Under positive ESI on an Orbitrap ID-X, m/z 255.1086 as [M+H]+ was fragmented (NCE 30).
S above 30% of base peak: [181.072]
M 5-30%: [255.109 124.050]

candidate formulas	C8H16F2N4OS (+0.1 ppm), C10H14N4O4 (-0.7 ppm), C11H15FN4S (+4.6 ppm); 7 CHNOPSFCl formulas within 5 ppm
formula	C10H14N4O4
class	Imidazopyrimidines / Purines and purine derivatives
groups	alcohol, imidazole, pyrimidine
name	dyphylline
smiles	Cn1c(=O)c2c(ncn2CC(O)CO)n(C)c1=O
main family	Rutaceae
